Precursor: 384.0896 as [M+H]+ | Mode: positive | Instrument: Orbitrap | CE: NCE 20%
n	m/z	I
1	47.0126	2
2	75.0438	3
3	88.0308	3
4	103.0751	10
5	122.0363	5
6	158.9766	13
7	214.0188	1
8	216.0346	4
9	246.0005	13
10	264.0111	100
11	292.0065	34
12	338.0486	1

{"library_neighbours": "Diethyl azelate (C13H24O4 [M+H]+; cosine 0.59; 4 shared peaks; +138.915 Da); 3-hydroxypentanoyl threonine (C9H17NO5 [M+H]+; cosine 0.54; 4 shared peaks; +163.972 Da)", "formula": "C15H24Cl2NO4P", "precursor_ion": "C15H25Cl2NO4P+", "fragments": "292.0065 C11H13Cl2NO2P+; 264.0111 C10H13Cl2NOP+; 246.0005 C10H11Cl2NP+; 158.9766 C7H5Cl2+; 103.0751 C5H11O2+", "smiles": "c1c(CNCCCP(=O)(O)C(OCC)OCC)ccc(Cl)c1Cl"}
